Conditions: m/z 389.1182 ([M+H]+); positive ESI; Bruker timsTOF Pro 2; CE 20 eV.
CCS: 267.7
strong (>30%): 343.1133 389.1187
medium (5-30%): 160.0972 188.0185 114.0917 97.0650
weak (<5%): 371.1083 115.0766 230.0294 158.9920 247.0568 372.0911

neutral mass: 388.1104
formula: C16H21FN2O6S
precursor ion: C16H22FN2O6S+
fragments: 371.1083 C16H20FN2O5S+; 343.1133 C15H20FN2O4S+; 160.0972 C7H14NO3+; 115.0766 C6H11O2+; 114.0917 C6H12NO+; 97.0650 C6H9O+
smiles: O=C(CCNS(=O)(=O)c1ccc(F)cc1)NC(C(=O)O)C1CCCOC1
